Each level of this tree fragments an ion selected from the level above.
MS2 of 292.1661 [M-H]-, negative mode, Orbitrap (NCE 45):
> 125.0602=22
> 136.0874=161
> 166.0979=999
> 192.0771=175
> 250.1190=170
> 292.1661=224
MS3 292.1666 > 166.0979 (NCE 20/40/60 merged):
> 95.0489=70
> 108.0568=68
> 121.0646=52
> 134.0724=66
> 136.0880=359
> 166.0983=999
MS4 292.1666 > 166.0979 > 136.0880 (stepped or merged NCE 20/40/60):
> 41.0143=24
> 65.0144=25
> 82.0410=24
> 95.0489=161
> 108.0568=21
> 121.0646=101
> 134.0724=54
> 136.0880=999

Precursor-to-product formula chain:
C15H22N3O3- -(C7H10O2)-> C8H12N3O- -(CH2O)-> C7H10N3-
Q: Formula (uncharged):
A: C15H23N3O3
Q: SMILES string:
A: CC1CC(C)C(C(=O)Nc2cc(C3CCCOC3)[nH]n2)O1
